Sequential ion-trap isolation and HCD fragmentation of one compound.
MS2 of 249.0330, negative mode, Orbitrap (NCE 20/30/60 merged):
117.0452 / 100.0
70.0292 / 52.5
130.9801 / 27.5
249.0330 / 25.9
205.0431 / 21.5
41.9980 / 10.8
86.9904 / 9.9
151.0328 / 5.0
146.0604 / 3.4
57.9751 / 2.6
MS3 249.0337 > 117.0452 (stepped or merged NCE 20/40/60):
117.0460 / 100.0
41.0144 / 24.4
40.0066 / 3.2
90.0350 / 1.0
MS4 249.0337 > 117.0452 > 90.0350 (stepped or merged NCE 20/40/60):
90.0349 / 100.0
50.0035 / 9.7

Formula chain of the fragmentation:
C11H9N2O3S- -(C4H4O3S)-> C7H5N2- -(CHN)-> C6H4N-
- Which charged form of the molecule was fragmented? [M-H]-
- Provide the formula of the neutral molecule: C11H10N2O3S
- Propose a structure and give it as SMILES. O=C(O)CC1SC(Nc2ccccc2)=NC1=O
